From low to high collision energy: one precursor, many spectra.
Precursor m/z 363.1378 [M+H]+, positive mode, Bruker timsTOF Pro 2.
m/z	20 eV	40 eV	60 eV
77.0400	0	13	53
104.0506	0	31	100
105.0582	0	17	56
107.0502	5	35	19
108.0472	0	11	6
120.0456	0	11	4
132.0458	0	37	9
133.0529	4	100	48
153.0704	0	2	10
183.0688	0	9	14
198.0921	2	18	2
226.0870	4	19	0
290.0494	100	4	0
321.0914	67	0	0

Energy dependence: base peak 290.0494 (C14H12NO4S+) at low CE -> 104.0506 (C7H6N+) at high CE.
fragments: 321.0914 C15H17N2O4S+, 290.0494 C14H12NO4S+, 226.0870 C14H12NO2+, 198.0921 C13H12NO+, 133.0529 C8H7NO+, 132.0458 C8H6NO+, 120.0456 C7H6NO+, 108.0472 C3H10NOS+
formula: C18H22N2O4S
smiles: CC(C)N(C)S(=O)(=O)c1ccc(NC(=O)COc2ccccc2)cc1
